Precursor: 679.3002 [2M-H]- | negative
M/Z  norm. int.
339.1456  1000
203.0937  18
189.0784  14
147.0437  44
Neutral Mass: 340.1535
Formula: C18H20N4O3
Rdbe: 11
Groups: methoxy; tertiary amine; benzene ring; morpholine; pyrazole; pyrimidine
Smiles: COc1cccc(C2CN(Cc3cc(=O)n4nccc4[nH]3)CCO2)c1
Instrument: Bruker timsTOF Pro 2
Collision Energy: 60 eV
Ccs: 255.7
